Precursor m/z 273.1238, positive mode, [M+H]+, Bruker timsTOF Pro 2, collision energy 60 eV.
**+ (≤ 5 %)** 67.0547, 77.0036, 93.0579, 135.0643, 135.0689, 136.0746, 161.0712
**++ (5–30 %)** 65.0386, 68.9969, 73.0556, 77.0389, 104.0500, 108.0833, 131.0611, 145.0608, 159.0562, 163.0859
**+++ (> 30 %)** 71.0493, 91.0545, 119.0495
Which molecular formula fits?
C15H16N2O3
Which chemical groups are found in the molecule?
benzene ring
Tentative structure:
c1(-c2noc(CC3CCCO3)n2)ccc2c(c1)CCO2
